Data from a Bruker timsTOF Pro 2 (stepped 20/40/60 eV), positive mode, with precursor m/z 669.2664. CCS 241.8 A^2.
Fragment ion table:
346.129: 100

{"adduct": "[2M+Na]+", "formula": "C17H17N5O2"}
